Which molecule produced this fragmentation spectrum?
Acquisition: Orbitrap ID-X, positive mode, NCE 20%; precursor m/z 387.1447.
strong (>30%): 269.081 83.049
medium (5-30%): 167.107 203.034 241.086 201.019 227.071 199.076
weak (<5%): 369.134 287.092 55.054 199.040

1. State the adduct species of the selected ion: [M+H]+
2. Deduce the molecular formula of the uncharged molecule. C21H22O7
3. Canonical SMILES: CC=C(C)C(=O)OC(COc1c2occc2cc2ccc(=O)oc12)C(C)(C)O
4. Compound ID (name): Tomasin
